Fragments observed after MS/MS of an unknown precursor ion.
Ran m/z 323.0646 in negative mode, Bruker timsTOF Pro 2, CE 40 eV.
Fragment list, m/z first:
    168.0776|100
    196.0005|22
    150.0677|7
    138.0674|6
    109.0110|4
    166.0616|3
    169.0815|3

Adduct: [M-H]-. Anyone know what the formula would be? C13H16N4O2S2. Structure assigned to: 2-(hydroxymethyl)-N-[3-(3-methylthiophen-2-yl)-1,2,4-thiadiazol-5-yl]pyrrolidine-1-carboxamide. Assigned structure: Cc1ccsc1-c1nsc(NC(=O)N2CCCC2CO)n1.
